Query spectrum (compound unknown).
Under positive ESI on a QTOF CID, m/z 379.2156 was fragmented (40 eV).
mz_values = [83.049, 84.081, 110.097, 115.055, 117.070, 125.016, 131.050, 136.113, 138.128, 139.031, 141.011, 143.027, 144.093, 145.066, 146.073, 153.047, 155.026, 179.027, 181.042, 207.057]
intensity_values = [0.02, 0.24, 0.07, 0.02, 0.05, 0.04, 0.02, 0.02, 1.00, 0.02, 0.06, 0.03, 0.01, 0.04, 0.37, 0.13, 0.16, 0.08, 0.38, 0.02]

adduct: [M+H]+
neutral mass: 378.2074
formula: C21H31ClN2O2
smiles: Clc1ccc(OCC2CCCO2)c(CNC2CCN(CC3CC3)CC2)c1
